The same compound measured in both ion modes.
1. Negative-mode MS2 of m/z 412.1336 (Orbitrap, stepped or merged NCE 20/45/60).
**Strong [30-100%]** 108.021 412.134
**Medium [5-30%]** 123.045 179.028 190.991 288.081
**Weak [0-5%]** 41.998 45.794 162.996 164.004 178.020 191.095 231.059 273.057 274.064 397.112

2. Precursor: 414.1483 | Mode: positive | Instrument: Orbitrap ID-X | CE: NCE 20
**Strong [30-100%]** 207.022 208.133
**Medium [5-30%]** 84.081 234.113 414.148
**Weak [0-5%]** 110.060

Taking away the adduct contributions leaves 413.1409 from 412.1336 as [M-H]-; 413.1410 from 414.1483 as [M+H]+.
{"formula": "C21H23N3O4S", "fragments": "from the [M+H]+ precursor, 234.113 C13H16NO3+, 208.133 C12H18NO2+, 207.022 C9H7N2O2S+, 84.081 C5H10N+", "smiles": "COc1ccc(OC2CCN(C(=O)Nc3nc4c(OC)cccc4s3)CC2)cc1", "name": "N-(4-methoxy-1,3-benzothiazol-2-yl)-4-(4-methoxyphenoxy)piperidine-1-carboxamide"}
